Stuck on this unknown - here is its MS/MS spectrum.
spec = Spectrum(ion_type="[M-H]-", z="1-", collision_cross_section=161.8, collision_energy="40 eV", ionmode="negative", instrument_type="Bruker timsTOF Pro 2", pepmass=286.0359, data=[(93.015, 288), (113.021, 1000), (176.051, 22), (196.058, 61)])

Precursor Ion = C12H10F2NO3S-
Formula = C12H11F2NO3S
Rdbe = 7
Groups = carboxylic acid, amide, thioether, benzene ring, aryl fluoride
Smiles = O=C(NC1(C(=O)O)CCSC1)c1cc(F)ccc1F
